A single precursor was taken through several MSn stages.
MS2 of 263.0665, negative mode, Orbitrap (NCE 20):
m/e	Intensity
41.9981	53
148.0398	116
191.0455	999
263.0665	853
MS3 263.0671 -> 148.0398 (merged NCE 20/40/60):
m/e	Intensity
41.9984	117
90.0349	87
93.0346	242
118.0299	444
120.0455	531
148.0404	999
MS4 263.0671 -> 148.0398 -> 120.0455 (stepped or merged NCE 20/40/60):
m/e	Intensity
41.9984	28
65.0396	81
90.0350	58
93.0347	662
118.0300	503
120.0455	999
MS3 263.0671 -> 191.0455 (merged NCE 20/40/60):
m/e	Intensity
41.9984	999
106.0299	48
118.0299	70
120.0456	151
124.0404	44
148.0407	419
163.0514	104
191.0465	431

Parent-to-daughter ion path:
C12H11N2O5- -(C4H5NO3)-> C8H6NO2- -(CO)-> C7H6NO-
C12H11N2O5- -(C3H4O2)-> C9H7N2O3-
Q: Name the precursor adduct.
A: [M-H]-
Q: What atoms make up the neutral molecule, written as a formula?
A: C12H12N2O5
Q: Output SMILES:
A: O=C(O)CCNC(=O)c1ccc2c(c1)OCC(=O)N2
